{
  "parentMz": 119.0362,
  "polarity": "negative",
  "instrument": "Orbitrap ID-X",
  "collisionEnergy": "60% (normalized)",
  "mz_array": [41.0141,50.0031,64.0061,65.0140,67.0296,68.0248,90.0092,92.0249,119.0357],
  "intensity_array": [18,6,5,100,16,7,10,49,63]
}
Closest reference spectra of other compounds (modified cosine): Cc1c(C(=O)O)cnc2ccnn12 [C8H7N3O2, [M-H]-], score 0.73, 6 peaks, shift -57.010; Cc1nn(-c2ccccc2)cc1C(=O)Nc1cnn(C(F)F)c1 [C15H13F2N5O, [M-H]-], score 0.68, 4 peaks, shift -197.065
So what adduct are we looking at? [M-H]-
Exact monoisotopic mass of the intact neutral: 120.0436
Formula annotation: C5H4N4
Likely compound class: Organoheterocyclic compounds > Imidazopyrimidines > Purines and purine derivatives
Name: Purine
Structure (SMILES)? c1ncc2[nH]cnc2n1
